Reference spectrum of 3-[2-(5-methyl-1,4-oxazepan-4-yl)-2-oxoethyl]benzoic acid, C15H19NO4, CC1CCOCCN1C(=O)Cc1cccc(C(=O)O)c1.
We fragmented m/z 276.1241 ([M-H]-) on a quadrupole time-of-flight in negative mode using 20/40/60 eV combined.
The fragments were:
276.1244=100 <C15H18NO4-> / 232.1344=95 <C14H18NO2-> / 117.0346=11 <C8H5O-> / 91.0553=6 <C7H7->
CCS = 169.3
